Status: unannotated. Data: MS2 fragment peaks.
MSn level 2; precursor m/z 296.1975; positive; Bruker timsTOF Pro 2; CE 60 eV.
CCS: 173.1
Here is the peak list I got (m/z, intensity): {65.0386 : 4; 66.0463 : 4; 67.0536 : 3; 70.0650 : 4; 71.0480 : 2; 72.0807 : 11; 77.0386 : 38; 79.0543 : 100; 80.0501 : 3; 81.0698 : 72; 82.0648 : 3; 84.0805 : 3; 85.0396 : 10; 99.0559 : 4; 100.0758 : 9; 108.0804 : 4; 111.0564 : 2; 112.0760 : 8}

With [M+H]+ as the ion type, we get M = 296.1975 - 1.0073 = 295.1902.
Mass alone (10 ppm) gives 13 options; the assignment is C15H25N3O3, error +2.1 ppm, RDBE 5.
Formulas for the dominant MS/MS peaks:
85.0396 C3H5N2O+, loss of C12H21NO2
81.0698 C6H9+, loss of C9H17N3O3
79.0543 C6H7+, loss of C9H19N3O3
77.0386 C6H5+, loss of C9H21N3O3
72.0807 C4H10N+, loss of C11H16N2O3
With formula C15H25N3O3, the structure that explains the spectrum is COCC1(CN2CC(C)OC(c3nnc(C)o3)C2)CCC1.
